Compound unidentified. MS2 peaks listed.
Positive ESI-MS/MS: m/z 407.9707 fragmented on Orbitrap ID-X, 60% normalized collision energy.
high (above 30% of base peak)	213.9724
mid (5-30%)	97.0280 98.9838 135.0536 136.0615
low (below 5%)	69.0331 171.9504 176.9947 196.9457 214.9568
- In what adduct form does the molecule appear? [M+H]+
- What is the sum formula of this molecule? C10H11BrN5O6P
- Annotation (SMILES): Nc1ncnc2c1nc(Br)n2C1OC2COP(=O)(O)OC2C1O
- What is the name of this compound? 8-Br-cAMP
